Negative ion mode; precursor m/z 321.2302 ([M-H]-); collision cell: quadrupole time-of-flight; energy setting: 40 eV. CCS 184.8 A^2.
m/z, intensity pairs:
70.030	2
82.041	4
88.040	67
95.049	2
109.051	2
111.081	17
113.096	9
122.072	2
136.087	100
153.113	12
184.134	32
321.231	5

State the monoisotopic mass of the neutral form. 322.2369
The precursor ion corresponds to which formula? C17H29N4O2-
Product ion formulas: 184.134 C10H18NO2-; 153.113 C7H13N4-; 136.087 C7H10N3-; 113.096 C7H13O-; 111.081 C7H11O-; 88.040 C3H6NO2-; 82.041 C3H4N3-
Annotation, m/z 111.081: C7H11O-
Single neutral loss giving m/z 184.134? C7H11N3
Determine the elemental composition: C17H30N4O2
Anyone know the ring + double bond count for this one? 5
Which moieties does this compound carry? amide
Please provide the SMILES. C(C)(OC1CCCCCC1)C(=O)NC(c1nnc(C)[nH]1)C(C)C
